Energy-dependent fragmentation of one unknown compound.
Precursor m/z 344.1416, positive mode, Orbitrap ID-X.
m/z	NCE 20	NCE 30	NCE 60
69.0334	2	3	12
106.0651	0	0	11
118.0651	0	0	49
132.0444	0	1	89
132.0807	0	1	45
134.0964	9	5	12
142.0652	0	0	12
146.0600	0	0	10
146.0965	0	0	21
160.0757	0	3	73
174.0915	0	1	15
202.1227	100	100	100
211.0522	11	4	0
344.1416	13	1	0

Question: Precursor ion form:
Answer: [M+H]+
Question: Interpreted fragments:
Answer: 211.0522 C11H12ClO2+; 202.1227 C13H16NO+; 174.0915 C11H12NO+; 160.0757 C10H10NO+; 146.0965 C10H12N+; 146.0600 C9H8NO+; 142.0652 C10H8N+; 134.0964 C9H12N+
Question: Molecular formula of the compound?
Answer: C20H22ClNO2
Question: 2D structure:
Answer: Cc1cc(Cl)ccc1OCCCC(=O)N1CCCc2ccccc21
